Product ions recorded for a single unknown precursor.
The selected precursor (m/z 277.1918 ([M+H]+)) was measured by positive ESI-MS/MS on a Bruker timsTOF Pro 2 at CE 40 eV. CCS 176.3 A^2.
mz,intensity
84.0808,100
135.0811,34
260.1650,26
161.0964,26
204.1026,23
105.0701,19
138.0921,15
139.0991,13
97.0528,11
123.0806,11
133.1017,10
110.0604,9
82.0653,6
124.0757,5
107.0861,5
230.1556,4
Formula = C16H24N2O2
Smiles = Cc1ccc(OC2CCN(C(=O)CCN)CC2)cc1C
